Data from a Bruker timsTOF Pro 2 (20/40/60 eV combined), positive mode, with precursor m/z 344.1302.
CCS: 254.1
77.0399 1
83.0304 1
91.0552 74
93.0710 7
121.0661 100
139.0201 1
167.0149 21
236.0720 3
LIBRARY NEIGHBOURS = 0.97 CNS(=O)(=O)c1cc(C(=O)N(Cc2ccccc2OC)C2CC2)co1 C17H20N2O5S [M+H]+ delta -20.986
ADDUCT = [M+H]+
CANDIDATE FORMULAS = C9H19F2N7O3S (-2.6 ppm), C19H18FNO4 (+2.7 ppm), C19H21NO3S (-3.8 ppm), C15H17N7OS (+4.1 ppm), C10H23FN5O3PS (-4.1 ppm); 66 CHNOPSFCl formulas within 10 ppm
FORMULA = C19H18FNO4
SMILES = COc1ccccc1CN(C(=O)c1ccc(C(=O)O)cc1F)C1CC1
